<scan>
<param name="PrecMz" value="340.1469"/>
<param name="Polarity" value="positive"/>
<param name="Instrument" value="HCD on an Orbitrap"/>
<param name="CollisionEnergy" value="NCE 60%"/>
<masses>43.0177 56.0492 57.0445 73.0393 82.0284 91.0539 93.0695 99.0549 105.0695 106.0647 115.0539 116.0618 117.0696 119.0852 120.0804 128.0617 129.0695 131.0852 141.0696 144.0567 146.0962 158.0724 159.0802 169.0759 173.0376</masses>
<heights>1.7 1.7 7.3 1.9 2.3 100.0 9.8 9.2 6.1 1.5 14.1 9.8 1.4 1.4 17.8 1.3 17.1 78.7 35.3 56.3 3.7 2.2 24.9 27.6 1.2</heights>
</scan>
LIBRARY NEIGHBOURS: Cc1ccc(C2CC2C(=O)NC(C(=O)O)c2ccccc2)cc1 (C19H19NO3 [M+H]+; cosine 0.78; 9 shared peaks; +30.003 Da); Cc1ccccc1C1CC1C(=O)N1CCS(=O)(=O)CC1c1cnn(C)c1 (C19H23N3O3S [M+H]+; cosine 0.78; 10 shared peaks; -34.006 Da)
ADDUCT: [M+H]+
FORMULA: C19H21N3OS
FRAGMENTS: 169.0759 C11H9N2+, 159.0802 C11H11O+, 141.0696 C11H9+, 131.0852 C10H11+, 91.0539 C7H7+
SMILES: c1cccc(CNC(=S)NNC(=O)C2CC2c2ccc(C)cc2)c1
